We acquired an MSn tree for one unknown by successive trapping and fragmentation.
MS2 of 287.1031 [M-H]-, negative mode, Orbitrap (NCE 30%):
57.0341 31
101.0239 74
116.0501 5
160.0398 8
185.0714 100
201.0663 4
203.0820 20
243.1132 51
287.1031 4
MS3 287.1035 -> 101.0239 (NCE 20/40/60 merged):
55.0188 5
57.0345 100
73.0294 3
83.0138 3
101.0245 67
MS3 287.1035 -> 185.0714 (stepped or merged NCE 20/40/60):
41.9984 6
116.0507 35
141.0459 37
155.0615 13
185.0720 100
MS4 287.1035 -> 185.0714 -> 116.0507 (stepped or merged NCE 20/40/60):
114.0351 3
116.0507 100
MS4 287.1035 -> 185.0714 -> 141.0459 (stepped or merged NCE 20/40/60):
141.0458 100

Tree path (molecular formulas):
C15H15N2O4- -(C11H10N2O)-> C4H5O3-
C15H15N2O4- -(C4H6O3)-> C11H9N2O- -(C3H3NO)-> C8H6N-
C15H15N2O4- -(C4H6O3)-> C11H9N2O- -(C2H4O)-> C9H5N2-
1. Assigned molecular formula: C15H16N2O4
2. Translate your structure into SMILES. O=C(O)CC1COCCN1C(=O)c1cccc2cc[nH]c12
